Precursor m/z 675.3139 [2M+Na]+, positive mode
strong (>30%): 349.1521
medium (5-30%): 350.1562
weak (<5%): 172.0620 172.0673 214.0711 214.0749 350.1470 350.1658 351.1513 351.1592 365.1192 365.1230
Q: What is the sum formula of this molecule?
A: C19H22N2O3
Q: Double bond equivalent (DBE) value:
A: 10
Q: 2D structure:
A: O=C(COc1c(C)ccc(C)c1C)Nc1cccc(C(=O)NC)c1
Q: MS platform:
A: Bruker timsTOF Pro 2
Q: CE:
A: stepped 20/40/60 eV
Q: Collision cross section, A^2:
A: 271.8
